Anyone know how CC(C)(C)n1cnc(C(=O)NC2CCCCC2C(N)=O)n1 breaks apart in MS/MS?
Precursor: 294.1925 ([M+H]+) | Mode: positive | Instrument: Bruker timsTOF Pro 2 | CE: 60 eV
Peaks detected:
mz,intensity,formula
77.0395,13,C6H5+
79.0550,63,C6H7+
81.0707,100,C6H9+
96.0200,30,C3H2N3O+
109.0655,20,C7H9O+
113.0463,5,C3H5N4O+
Ion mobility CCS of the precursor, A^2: 174.5
